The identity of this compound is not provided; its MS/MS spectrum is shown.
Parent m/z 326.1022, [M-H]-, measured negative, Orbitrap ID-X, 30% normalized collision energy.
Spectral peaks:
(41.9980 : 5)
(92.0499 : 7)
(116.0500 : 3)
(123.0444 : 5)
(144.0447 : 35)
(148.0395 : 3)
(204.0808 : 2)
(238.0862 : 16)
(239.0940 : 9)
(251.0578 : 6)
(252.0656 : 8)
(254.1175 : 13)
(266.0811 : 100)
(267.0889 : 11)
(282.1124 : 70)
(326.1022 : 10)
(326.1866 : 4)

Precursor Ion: C18H16NO5-
Fragments: 282.1124 C17H16NO3-; 266.0811 C16H12NO3-; 144.0447 C9H6NO-
Diagnostic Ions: 41.9980 = cyanate
Formula: C18H17NO5
Class: Cinnamic acid amides
Groups: carboxylic acid, amide, methoxy, benzene ring
Smiles: c1(OC)ccc(C=CC(=O)Nc2ccccc2C(=O)O)cc1OC
Name: tranilast
